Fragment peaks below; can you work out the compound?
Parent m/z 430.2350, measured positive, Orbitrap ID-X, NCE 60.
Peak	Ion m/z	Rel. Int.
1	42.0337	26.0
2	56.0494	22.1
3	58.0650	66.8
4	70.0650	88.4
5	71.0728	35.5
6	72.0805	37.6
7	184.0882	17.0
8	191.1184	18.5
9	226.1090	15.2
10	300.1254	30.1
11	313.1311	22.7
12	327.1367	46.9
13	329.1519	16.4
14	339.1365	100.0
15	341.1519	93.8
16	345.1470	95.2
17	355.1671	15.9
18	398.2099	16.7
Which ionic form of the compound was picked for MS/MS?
[M+H]+
Suggest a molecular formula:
C24H27N7O
Groups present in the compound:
methoxy; tertiary amine; aniline nitrogen; benzene ring; pyridine; piperazine; pyrimidine
Structure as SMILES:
COc1cc(N2CCN(C)CC2)ccc1Nc1nccc(-c2cn(C)c3cnccc23)n1
